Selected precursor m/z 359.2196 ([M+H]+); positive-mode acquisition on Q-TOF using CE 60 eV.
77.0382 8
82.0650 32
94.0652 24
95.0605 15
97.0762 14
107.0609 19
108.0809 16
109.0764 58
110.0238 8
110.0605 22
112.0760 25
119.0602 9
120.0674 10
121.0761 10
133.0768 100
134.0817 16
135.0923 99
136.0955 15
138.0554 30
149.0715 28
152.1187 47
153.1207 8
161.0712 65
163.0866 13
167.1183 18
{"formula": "C18H26N6O2", "smiles": "c1nn(C)c(C)c1C1C(C(=O)N(C)CCn2cccn2)CC(=O)N1CC"}
